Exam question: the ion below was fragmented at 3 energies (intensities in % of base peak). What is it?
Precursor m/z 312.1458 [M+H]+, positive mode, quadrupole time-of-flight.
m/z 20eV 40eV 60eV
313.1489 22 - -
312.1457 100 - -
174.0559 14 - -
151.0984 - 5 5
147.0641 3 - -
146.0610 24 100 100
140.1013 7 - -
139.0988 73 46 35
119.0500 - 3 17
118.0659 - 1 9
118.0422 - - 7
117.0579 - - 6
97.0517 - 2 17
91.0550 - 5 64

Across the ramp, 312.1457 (C16H18N5O2+) is the base peak at the low end and 146.0610 (C9H8NO+) at the high end.
Assigned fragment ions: 174.0559 C10H8NO2+, 146.0610 C9H8NO+, 139.0988 C6H11N4+, 119.0500 C8H7O+, 97.0517 C3H5N4+, 91.0550 C7H7+
Q: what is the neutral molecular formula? C16H17N5O2
Proposed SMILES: O=C(CN1Cc2ccccc2C1=O)Nc1nnc2n1CCCC2
